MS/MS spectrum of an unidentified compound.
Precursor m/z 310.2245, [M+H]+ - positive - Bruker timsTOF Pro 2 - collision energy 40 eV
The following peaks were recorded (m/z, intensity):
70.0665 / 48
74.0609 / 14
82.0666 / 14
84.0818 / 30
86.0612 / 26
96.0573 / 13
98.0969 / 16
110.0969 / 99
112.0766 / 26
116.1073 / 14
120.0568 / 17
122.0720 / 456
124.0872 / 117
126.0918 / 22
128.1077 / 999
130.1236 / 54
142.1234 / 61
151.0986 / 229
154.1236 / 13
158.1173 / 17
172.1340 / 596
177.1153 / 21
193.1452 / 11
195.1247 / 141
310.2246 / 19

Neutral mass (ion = [M+H]+): 310.2245 - 1.0073 = 309.2172 Da.
Formula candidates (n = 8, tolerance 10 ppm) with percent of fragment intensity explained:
C12H28FN5O3 -1.3 ppm, 90%
C15H27N5O2 +2.4 ppm, 100%
C13H32N3O3P -2.9 ppm, 76%
C12H31N5O2S -8.5 ppm, 62%
Fragment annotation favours C15H27N5O2, with a +2.4 ppm error and RDBE of 5.
Consistent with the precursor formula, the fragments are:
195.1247 C9H15N4O+, loss of C6H13NO
172.1340 C9H18NO2+, loss of C6H10N4
151.0986 C7H11N4+, loss of C8H17NO2
142.1234 C8H16NO+, loss of C7H12N4O
130.1236 C7H16NO+, loss of C8H12N4O
128.1077 C7H14NO+, loss of C8H14N4O
124.0872 C6H10N3+, loss of C9H18N2O2
122.0720 C6H8N3+, loss of C9H20N2O2
110.0969 C7H12N+, loss of C8H16N4O2
Which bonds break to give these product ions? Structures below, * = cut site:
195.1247 *CC(O)CNC1CCc2ncnn2C1
172.1340 *CC(O)CN1CC(C)OC(C)C1
151.0986 *CNC1CCc2ncnn2C1
142.1234 *C(*)CN1CC(C)OC(C)C1
Candidate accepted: CC1CN(CC(O)CNC2CCc3ncnn3C2)CC(C)O1, C15H27N5O2.
Note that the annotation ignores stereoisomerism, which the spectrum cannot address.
